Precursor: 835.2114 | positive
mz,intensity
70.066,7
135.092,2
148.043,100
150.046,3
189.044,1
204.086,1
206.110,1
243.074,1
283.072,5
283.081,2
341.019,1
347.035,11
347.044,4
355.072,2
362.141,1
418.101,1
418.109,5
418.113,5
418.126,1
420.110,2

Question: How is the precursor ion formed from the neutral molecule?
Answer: [2M+H]+
Question: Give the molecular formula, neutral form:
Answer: C16H23N3O6S2
Question: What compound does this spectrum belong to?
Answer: N-[2-hydroxy-5-(pyrrolidine-1-sulfonyl)phenyl]-1-methanesulfonylpyrrolidine-2-carboxamide
Question: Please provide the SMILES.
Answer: CS(=O)(=O)N1CCCC1C(=O)Nc1cc(S(=O)(=O)N2CCCC2)ccc1O
Question: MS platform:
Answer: Bruker timsTOF Pro 2
Question: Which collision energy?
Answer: 60 eV
Question: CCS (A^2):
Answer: 265.7
